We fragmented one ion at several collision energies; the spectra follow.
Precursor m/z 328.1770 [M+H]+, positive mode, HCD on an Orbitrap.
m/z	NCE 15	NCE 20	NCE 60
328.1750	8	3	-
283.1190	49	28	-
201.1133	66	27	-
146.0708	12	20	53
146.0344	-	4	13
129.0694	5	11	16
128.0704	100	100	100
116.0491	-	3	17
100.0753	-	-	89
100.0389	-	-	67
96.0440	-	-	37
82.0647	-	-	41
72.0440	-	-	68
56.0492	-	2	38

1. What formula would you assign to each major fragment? 283.1190 C15H15N4O2+, 201.1133 C11H13N4+, 146.0708 C8H8N3+, 146.0344 C7H4N3O+, 128.0704 C6H10NO2+, 100.0753 C5H10NO+, 100.0389 C4H6NO2+, 96.0440 C5H6NO+
2. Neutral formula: C17H21N5O2
3. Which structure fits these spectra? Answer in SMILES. CCNC(=O)CCC(=O)N1CC(n2cc(-c3ccccc3)nn2)C1
